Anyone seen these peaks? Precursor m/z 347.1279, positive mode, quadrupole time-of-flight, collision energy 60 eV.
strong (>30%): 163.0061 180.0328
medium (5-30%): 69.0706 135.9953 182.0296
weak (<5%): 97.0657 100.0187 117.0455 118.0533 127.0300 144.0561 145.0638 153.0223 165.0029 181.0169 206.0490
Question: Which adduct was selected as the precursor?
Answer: [M+H]+
Question: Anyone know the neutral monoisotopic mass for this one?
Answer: 346.1197
Question: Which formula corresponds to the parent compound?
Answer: C17H19ClN4O2
Question: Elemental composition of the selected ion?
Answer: C17H20ClN4O2+
Question: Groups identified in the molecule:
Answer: amide; pyridine; aryl chloride
Question: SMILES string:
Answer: CC(NC(=O)C1CCCC1)C(=O)Nc1ccc2cc(Cl)cnc2n1
